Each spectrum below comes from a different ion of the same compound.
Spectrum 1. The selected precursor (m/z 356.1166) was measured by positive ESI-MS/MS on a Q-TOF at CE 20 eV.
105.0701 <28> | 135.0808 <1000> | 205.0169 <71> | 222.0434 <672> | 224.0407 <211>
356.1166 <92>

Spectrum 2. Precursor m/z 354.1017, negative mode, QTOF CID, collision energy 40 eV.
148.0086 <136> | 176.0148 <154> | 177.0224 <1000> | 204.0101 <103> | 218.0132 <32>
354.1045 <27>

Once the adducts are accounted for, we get 355.1093 from 356.1166 as [M+H]+; 355.1090 from 354.1017 as [M-H]-.
Formula	C19H18ClN3O2
Fragments	from the [M-H]- precursor, 218.0132 C10H5ClN3O-, 177.0224 C9H6ClN2-
Smiles	COc1cccc(C(C)NC(=O)c2c[nH]nc2-c2ccc(Cl)cc2)c1
